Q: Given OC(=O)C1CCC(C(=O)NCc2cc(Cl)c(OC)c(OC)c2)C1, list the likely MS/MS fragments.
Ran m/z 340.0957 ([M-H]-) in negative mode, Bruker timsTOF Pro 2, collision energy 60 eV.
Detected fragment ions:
- BIG PEAKS (30-100%): 168.994, 138.055 [C7H8NO2-]
- MID-SIZE PEAKS (5-30%): 133.017, 184.017 [C8H7ClNO2-], 265.051, 189.044 [C10H7NO3-], 166.977
- SMALL PEAKS (0-5%): 154.990 [C7H4ClO2-], 134.025, 280.075 [C14H15ClNO3-], 146.025 [C8H4NO2-], 118.029 [C7H4NO-], 161.049 [C9H7NO2-], 167.987, 182.000 [C8H5ClNO2-], 225.018, 148.040 [C8H6NO2-]
CCS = 188.5
